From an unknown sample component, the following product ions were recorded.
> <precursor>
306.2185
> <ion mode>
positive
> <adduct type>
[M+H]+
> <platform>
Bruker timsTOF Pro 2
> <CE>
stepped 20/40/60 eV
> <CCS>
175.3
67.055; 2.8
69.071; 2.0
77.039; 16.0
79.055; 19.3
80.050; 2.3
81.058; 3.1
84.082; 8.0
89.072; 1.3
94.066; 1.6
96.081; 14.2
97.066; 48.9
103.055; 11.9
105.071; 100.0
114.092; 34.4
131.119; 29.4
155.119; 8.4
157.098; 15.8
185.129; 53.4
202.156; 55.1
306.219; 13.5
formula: C17H27N3O2
smiles: CCNC(=O)NCC1(NC(C)c2ccccc2)CCOCC1
